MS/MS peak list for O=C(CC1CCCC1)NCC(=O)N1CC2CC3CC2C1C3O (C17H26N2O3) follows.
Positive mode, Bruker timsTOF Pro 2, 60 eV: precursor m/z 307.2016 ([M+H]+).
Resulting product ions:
[
68.0501 0.48 C4H6N+
77.0379 0.05 C6H5+
79.0552 0.03 C6H7+
80.0499 0.03 C5H6N+
81.0684 0.07 C6H9+
83.0852 0.27 C6H11+
91.0528 0.05 C7H7+
93.0704 0.22 C7H9+
94.0635 0.02 C6H8N+
95.0874 0.05 C7H11+
105.0702 0.11 C8H9+
111.0794 0.03 C7H11O+
121.0768 0.02 C7H9N2+
122.0970 1.00 C8H12N+
123.0810 0.02 C8H11O+
138.0907 0.03 C8H12NO+
140.1079 0.97 C8H14NO+
152.1069 0.05 C9H14NO+
179.1148 0.03
197.1312 0.05
]
Ion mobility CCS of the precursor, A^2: 177.9
